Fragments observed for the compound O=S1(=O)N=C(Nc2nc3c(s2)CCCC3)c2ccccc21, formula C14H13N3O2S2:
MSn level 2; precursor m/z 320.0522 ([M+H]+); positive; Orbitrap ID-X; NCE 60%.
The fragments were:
# m/z (Th)	RA
67.0540	174
79.0540	401
84.0806	250
94.0649	185
126.0244	999
128.0526	229
150.0006	230
153.0479	177
154.0557	965
168.0113	338
222.1026	189
228.0592	396
